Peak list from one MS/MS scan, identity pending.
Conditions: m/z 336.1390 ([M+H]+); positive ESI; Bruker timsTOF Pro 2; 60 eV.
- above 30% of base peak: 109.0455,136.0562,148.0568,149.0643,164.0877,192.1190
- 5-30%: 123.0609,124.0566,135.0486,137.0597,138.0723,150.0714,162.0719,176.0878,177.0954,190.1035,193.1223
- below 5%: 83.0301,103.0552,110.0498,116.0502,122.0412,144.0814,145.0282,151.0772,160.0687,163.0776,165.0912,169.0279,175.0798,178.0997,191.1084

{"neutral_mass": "335.1313", "precursor_ion": "C16H20ClFN5+", "fragments": "192.1190 C12H15FN+, 164.0877 C10H11FN+, 149.0643 C9H8FN+, 136.0562 C8H7FN+, 109.0455 C7H6F+", "diagnostic_ions": "109.0455 = fluorobenzyl", "formula": "C16H19ClFN5", "rdbe": "9", "groups": "aniline nitrogen, benzene ring, piperidine, pyrimidine, aryl fluoride, aryl chloride", "smiles": "Cc1cc(F)ccc1N1CCCC(Nc2ncnc(N)c2Cl)C1"}
